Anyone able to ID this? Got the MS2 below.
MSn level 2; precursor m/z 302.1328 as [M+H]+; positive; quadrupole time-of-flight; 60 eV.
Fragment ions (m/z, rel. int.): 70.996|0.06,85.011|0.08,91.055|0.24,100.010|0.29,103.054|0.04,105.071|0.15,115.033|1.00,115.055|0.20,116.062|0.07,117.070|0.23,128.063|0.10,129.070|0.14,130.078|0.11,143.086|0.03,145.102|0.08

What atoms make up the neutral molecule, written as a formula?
C16H19N3OS
Putative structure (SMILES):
CCc1nnsc1C(=O)NCC1CCCc2ccccc21
